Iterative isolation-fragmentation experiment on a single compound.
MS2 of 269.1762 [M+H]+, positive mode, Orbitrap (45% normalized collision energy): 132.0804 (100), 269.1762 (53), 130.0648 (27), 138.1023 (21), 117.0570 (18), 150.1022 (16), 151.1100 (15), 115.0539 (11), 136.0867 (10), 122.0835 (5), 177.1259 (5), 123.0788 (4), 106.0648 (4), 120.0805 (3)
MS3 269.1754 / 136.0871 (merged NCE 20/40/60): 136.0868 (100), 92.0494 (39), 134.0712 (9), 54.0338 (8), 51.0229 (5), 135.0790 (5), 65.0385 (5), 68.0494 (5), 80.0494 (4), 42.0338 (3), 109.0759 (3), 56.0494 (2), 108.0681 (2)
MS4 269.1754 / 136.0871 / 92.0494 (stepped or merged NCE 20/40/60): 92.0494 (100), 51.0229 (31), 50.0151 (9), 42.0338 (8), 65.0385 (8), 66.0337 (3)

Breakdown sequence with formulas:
C16H21N4+, minus C9H11N gives C7H10N3+, minus CH4N2 gives C6H6N+
FORMULA: C16H20N4
SMILES: c1nc(C(C)C)cc(N2CCCC2c2cccnc2)n1
